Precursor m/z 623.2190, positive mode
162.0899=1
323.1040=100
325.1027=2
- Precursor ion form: [2M+Na]+
- Based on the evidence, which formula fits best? C13H20N2O4S
- Best-matching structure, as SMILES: O=C(O)CCC1CCCCN1C(=O)CN1CSCC1=O
- Instrument: Bruker timsTOF Pro 2
- Energy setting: 40 eV
- Collision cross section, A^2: 231.5
